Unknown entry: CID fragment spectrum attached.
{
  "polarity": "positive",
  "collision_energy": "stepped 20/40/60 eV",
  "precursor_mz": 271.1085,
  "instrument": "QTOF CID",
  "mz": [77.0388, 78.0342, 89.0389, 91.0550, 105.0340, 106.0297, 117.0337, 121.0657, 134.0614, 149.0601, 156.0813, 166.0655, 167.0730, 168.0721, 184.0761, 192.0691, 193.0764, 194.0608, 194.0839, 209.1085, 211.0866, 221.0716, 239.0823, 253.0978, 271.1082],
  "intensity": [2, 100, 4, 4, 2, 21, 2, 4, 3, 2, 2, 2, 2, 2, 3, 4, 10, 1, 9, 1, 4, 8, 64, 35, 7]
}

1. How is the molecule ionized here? [M+H]+
2. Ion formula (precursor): C15H15N2O3+
3. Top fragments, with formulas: 253.0978 C15H13N2O2+, 239.0823 C14H11N2O2+, 193.0764 C13H9N2+, 106.0297 C6H4NO+, 78.0342 C5H4N+
4. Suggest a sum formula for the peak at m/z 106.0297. C6H4NO+
5. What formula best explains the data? C15H14N2O3
6. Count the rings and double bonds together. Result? 10
7. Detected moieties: ester, amide, methoxy, benzene ring, pyridine
8. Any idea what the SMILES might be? COC(=O)c1ccc(C)c(NC(=O)c2ccccn2)c1
